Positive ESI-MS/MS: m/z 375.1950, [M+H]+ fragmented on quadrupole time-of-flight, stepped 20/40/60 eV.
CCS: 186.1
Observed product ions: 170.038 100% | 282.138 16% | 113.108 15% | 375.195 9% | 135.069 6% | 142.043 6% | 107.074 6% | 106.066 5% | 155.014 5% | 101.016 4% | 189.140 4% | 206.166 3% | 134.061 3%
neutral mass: 374.1873
precursor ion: C20H28ClN4O+
formula: C20H27ClN4O
rdbe: 9
groups: methoxy; secondary amine; tertiary amine; pyridine; piperidine; aryl chloride
name: N-[1-(5-chloro-6-methoxypyridin-3-yl)ethyl]-1-[2-(pyridin-4-yl)ethyl]piperidin-4-amine
smiles: COc1ncc(C(C)NC2CCN(CCc3ccncc3)CC2)cc1Cl
